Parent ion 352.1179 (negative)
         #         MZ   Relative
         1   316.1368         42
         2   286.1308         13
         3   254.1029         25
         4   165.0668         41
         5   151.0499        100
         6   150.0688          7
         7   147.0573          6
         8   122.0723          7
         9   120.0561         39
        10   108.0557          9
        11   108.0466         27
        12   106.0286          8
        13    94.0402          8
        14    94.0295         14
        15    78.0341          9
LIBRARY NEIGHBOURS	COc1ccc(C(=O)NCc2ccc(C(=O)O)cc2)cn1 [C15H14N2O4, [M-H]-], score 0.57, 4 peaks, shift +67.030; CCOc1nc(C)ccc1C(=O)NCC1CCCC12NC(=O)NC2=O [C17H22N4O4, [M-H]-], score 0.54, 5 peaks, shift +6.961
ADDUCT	[M+Cl]-
FORMULA	C15H19N5O3
PRECURSOR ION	C15H19ClN5O3-
FRAGMENTS	165.0668 C8H9N2O2-; 151.0499 C7H7N2O2-; 120.0561 C6H6N3-; 108.0466 C6H6NO-; 94.0295 C5H4NO-
SMILES	n1cccc(C(=O)N(C)CC2OCCC2c2ncn[nH]2)c1OC
INSTRUMENT	Bruker timsTOF Pro 2
COLLISION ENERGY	40 eV
CCS	177.9
